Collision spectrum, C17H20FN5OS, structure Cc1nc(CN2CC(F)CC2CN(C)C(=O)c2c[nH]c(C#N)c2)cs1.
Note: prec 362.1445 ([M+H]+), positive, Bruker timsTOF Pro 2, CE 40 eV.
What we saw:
strong (>30%): 112.022
medium (5-30%): 70.995 96.081 100.022 119.024 193.080 213.086
weak (<5%): 80.049 94.065 230.038
